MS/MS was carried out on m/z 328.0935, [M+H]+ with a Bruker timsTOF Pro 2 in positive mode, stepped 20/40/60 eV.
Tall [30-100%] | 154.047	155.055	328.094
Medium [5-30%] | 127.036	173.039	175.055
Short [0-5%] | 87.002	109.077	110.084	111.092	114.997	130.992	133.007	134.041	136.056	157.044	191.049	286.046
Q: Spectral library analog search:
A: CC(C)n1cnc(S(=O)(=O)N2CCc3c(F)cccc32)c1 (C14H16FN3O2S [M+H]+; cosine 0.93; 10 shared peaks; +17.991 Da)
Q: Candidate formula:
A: C14H15F2N3O2S
Q: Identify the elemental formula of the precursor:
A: C14H16F2N3O2S+
Q: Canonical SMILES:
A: CC(C)n1cnc(S(=O)(=O)N2CCc3c(F)cc(F)cc32)c1
